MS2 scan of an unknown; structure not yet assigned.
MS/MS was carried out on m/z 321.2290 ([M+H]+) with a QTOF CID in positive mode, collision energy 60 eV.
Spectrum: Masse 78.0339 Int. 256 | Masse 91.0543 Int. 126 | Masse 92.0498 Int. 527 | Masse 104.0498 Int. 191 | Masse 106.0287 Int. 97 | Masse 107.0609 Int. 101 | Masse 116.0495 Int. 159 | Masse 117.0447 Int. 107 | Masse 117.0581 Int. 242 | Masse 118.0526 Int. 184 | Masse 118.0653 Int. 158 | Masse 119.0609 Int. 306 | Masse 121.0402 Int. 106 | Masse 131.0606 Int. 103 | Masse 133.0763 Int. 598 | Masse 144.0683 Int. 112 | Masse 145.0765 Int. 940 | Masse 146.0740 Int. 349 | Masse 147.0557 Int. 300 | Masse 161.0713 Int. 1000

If [M+H]+ is correct, the neutral compound is 321.2290 - 1.0073 = 320.2217 Da.
Considering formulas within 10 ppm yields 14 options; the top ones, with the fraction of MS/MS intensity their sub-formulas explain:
C17H28N4O2 +1.6 ppm, 100%
C14H29FN4O3 -2.0 ppm, 10%
C15H33N2O3P -3.6 ppm, 10%
C12H29ClN8 +4.2 ppm, 31%
C13H24N10 +9.9 ppm, 86%
Scoring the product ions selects C17H28N4O2 (mass error +1.6 ppm, RDBE 6).
Peak-by-peak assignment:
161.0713 C9H9N2O+, loss of C8H20N2O
147.0557 C8H7N2O+, loss of C9H22N2O
145.0765 C9H9N2+, loss of C8H20N2O2
133.0763 C8H9N2+, loss of C9H20N2O2
119.0609 C7H7N2+, loss of C10H22N2O2
118.0526 C7H6N2+, loss of C10H23N2O2
117.0581 C8H7N+, loss of C9H22N3O2
104.0498 C7H6N+, loss of C10H23N3O2
78.0339 C5H4N+, loss of C12H25N3O2
Record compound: N-[2-(diethylamino)propyl]-2-(morpholin-4-yl)pyridine-3-carboxamide [C17H28N4O2] CCN(CC)C(C)CNC(=O)c1cccnc1N1CCOCC1
